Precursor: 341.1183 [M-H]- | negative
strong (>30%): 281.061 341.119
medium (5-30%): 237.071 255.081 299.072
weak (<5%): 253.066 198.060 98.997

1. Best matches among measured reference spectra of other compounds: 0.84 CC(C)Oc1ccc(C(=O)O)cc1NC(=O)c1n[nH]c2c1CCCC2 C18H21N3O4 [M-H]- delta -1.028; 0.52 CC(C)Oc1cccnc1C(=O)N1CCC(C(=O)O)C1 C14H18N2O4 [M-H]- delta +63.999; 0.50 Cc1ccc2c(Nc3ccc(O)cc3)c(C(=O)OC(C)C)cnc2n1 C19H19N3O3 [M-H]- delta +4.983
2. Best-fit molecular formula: C15H22N2O5S
3. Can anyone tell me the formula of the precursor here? C15H21N2O5S-
4. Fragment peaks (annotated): 281.061 C12H13N2O4S-; 255.081 C11H15N2O3S-; 237.071 C11H13N2O2S-
5. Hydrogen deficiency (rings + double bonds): 6
6. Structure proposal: c1ccc(C(=O)NCC(=O)OC(C)C)cc1S(=O)(=O)NC(C)C
7. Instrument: Bruker timsTOF Pro 2
8. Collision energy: 20 eV
9. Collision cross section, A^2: 180.1
